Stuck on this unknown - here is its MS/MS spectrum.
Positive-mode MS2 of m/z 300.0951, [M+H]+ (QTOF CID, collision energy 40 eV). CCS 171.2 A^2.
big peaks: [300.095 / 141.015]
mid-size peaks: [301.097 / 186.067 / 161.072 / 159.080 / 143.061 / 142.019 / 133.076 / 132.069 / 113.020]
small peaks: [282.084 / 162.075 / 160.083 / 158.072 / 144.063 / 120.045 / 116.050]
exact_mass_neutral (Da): 299.0870
Precursor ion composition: C16H12F2N3O+
Which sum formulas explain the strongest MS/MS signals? 282.084 C16H10F2N3+, 186.067 C10H8N3O+, 143.061 C9H7N2+, 141.015 C7H3F2O+, 113.020 C6H3F2+
Which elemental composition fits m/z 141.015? C7H3F2O+
Which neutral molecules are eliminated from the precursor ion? H2O (water) to 282.084
Proposed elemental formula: C16H11F2N3O
Anyone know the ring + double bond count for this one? 12
Substructure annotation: amide; benzene ring; imidazole; aryl fluoride
Write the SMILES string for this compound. O=C(Nc1cccc(-c2ncc[nH]2)c1)c1cccc(F)c1F
Q: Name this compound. 2,3-difluoro-N-[3-(1H-imidazol-2-yl)phenyl]benzamide
